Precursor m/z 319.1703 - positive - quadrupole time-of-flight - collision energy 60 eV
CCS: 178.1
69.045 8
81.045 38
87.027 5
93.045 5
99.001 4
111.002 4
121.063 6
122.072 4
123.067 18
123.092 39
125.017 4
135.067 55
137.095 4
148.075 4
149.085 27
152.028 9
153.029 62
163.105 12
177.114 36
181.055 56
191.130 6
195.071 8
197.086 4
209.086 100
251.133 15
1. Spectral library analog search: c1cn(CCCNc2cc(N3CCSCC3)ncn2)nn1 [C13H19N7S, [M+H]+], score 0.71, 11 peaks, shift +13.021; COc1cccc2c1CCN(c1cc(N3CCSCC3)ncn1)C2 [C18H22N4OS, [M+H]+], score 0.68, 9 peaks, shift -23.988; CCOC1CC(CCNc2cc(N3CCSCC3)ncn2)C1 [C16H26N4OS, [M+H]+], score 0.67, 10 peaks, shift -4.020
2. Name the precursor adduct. [M+H]+
3. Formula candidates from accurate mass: C10H25F2N4O3P (-0.7 ppm), C15H22N6S (+1.1 ppm), C14H24ClFN4O (+2.4 ppm), C11H24F2N2O6 (+8.7 ppm), C15H27FN2S2 (+9.6 ppm); 30 CHNOPSFCl formulas within 10 ppm
4. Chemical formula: C15H22N6S
5. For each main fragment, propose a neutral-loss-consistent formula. 209.086 C9H13N4S+; 181.055 C7H9N4S+; 135.067 C6H7N4+; 123.092 C7H11N2+; 81.045 C4H5N2+
6. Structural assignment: CC(CNc1cc(N2CCSCC2)ncn1)Cn1cccn1
